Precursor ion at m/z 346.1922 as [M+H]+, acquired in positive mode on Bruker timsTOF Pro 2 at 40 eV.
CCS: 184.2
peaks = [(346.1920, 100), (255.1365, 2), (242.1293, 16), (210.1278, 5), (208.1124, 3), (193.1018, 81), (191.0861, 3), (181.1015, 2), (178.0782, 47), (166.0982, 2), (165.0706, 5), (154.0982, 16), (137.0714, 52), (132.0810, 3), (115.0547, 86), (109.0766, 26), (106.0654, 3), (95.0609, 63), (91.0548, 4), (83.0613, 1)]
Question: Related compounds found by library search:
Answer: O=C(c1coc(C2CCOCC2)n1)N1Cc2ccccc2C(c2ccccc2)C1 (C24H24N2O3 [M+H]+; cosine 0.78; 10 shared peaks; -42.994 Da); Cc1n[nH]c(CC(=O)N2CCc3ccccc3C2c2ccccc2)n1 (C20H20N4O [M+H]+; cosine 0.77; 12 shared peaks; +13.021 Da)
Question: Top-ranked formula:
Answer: C22H23N3O
Question: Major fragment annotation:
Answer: 193.1018 C15H13+; 178.0782 C14H10+; 137.0714 C7H9N2O+; 115.0547 C9H7+; 95.0609 C5H7N2+
Question: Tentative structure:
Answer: Cn1cncc1CCC(=O)N1Cc2ccccc2CC1c1ccccc1
